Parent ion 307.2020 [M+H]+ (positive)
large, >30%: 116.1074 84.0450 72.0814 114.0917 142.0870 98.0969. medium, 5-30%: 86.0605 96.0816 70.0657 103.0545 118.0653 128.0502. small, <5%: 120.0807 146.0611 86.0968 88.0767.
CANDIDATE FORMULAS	C17H26N2O3 (+1.2 ppm), C16H31ClO3 (-4.7 ppm), C17H26F4 (-7.6 ppm); 14 CHNOPSFCl formulas within 10 ppm
FORMULA	C17H26N2O3
SMILES	CCOC(CNC(=O)N1CCCOC(C)C1)c1ccccc1
NAME	N-(2-ethoxy-2-phenylethyl)-2-methyl-1,4-oxazepane-4-carboxamide
INSTRUMENT	Bruker timsTOF Pro 2
COLLISION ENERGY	40 eV
CCS	173.9
